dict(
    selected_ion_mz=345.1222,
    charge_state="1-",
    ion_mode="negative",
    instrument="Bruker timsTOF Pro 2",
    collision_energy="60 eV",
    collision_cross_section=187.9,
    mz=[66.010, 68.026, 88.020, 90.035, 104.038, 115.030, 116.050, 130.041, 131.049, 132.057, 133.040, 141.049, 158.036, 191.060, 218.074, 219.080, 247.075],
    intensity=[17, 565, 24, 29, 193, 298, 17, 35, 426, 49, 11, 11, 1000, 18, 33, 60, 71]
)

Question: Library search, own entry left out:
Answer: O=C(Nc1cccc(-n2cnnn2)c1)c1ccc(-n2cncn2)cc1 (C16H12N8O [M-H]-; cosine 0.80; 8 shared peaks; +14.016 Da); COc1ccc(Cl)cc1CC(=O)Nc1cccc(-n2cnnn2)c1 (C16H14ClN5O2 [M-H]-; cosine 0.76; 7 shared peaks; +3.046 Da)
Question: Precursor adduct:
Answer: [M-H]-
Question: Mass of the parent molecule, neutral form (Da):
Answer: 346.1291
Question: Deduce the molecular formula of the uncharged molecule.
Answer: C17H14N8O
Question: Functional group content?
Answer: amide, benzene ring
Question: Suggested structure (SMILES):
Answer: c1cc(NC(=O)c2ccc(Cn3cncn3)cc2)cc(-n2cnnn2)c1
